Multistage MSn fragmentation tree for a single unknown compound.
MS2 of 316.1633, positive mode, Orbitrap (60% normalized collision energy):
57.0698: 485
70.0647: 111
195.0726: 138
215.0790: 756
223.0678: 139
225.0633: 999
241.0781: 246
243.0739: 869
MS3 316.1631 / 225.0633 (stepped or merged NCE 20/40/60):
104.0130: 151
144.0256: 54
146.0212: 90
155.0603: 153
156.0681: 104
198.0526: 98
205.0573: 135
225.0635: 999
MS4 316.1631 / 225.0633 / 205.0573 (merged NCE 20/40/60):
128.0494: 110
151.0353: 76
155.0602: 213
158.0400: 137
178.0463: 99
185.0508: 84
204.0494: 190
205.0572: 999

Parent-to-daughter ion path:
C15H21F3N3O+, minus C4H13NO gives C11H8F3N2+, minus FH gives C11H7F2N2+
1. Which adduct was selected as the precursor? [M+H]+
2. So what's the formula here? C15H20F3N3O
3. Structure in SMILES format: CC(C)(C)NC(=O)C1CCN(c2cccc(C(F)(F)F)n2)C1
